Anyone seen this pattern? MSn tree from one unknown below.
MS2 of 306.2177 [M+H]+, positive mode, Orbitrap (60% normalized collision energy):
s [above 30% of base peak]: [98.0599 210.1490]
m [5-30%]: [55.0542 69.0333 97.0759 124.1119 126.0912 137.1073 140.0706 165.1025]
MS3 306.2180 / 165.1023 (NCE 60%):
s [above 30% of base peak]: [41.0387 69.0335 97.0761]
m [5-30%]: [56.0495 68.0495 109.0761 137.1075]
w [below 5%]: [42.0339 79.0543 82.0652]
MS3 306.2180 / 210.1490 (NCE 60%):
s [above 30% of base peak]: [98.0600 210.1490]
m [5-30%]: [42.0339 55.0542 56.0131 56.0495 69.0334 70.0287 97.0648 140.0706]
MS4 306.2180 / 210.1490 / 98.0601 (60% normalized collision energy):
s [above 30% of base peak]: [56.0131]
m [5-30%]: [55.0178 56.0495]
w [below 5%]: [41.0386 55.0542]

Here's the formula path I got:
C17H28N3O2+, minus C8H15NO gives C9H13N2O+
C17H28N3O2+, minus C5H8N2 gives C12H20NO2+, minus C7H12O gives C5H8NO+
{"formula": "C17H27N3O2", "smiles": "Cc1cc(C)n(CCCC(=O)N2CCC3(CCCO3)CC2)n1"}
